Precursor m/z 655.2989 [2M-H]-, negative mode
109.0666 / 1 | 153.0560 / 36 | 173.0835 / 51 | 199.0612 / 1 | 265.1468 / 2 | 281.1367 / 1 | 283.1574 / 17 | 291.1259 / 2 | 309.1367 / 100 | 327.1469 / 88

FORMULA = C17H20N4O3
FRAGMENTS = 327.1469 C17H19N4O3-, 309.1367 C17H17N4O2-, 283.1574 C16H19N4O-, 173.0835 C9H9N4-, 153.0560 C8H9O3-
SMILES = n1c(-c2cccc(NC(=O)C3CCC(C(=O)O)CC3)c2)n[nH]c1C
INSTRUMENT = Bruker timsTOF Pro 2
COLLISION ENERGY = 60 eV
CCS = 258.4
